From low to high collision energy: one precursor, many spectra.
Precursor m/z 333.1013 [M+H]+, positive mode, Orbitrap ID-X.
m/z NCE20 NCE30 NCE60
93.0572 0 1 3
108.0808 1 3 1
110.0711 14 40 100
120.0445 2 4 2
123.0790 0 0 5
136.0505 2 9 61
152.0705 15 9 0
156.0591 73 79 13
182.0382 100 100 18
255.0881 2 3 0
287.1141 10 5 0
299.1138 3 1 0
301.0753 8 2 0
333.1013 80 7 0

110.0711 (C5H8N3+) becomes the base peak at high energy, while 182.0382 (C7H8N3OS+) holds that role at low energy.
{"fragments": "182.0382 C7H8N3OS+; 156.0591 C6H10N3S+; 152.0705 C8H10NO2+; 136.0505 C6H6N3O+; 110.0711 C5H8N3+", "formula": "C15H16N4O3S", "smiles": "COC(=O)c1ccc(NC(=O)Nc2c3c(nn2C)CSC3)cc1", "name": "methyl 4-{[(2-methyl-2,6-dihydro-4H-thieno[3,4-c]pyrazol-3-yl)carbamoyl]amino}benzoate"}
